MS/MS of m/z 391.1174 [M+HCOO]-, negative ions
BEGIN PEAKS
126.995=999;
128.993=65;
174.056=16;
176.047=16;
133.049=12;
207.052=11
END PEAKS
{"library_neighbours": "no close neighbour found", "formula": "C17H19ClN4O2", "precursor_ion": "C18H20ClN4O4-", "fragments": "126.995 C6H4ClO-", "rdbe": "10", "smiles": "O(CCNC(=O)CN1CCc2cncnc2C1)c1cccc(Cl)c1", "instrument": "Bruker timsTOF Pro 2", "collision_energy": "40 eV", "ccs": "194.7"}
